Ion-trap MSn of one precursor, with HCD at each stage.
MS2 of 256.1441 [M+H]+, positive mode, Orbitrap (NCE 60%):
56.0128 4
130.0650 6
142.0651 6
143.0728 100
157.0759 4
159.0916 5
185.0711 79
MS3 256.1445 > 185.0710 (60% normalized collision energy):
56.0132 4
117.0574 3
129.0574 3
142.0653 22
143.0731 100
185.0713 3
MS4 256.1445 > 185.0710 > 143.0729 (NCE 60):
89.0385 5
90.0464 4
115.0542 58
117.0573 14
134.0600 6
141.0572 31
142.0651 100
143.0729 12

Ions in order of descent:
C15H18N3O+ -(C4H9N)-> C11H9N2O+ -(CNO)-> C10H9N+
{"formula": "C15H17N3O", "smiles": "O=C(NCc1ccc2ncccc2c1)NCC1CC1"}
